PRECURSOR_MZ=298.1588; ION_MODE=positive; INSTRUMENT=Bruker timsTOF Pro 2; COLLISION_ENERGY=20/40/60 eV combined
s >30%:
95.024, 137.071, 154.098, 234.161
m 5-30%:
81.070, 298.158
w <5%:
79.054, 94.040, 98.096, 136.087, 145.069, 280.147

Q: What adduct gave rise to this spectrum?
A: [M+H]+
Q: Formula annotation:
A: C14H23N3O2S
Q: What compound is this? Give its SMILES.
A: CC(C)n1ccc(C(=O)NC2CCCC(S(C)=O)C2)n1
